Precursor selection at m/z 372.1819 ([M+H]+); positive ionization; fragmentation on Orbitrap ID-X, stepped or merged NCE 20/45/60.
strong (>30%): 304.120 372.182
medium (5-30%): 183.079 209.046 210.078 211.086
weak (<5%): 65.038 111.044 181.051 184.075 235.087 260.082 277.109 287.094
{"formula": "C22H21N5O", "rdbe": "15", "groups": "aniline nitrogen, benzene ring, pyrazole, pyrimidine", "smiles": "Nc1ncnc2c1c(-c1ccc(Oc3ccccc3)cc1)nn2C1CCCC1"}
